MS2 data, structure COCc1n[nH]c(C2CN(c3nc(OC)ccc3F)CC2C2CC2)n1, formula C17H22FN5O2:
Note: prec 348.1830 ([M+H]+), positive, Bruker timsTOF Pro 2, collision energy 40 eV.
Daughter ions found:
91.055 <139> | 133.065 <280> | 134.071 <262> (C7H8N3+) | 147.080 <222> | 155.062 <999> (C7H8FN2O+) | 162.103 <896> (C9H12N3+) | 178.055 <252> | 191.062 <144> (C10H8FN2O+) | 193.078 <621> (C10H10FN2O+) | 205.078 <164> (C11H10FN2O+) | 235.125 <639> (C13H16FN2O+) | 262.136 <178>
